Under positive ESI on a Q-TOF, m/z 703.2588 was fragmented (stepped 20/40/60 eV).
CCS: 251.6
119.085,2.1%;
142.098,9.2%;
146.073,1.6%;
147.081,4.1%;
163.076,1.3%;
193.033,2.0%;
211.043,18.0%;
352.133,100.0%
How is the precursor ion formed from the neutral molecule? [2M+H]+
Neutral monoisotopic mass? 351.1253
Anyone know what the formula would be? C16H21N3O4S
Translate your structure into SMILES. C1c2cccc(S(=O)(=O)Nc3nnc(CC(C)C)o3)c2OC1(C)C
Structure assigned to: 2,2-dimethyl-N-[5-(2-methylpropyl)-1,3,4-oxadiazol-2-yl]-2,3-dihydro-1-benzofuran-7-sulfonamide
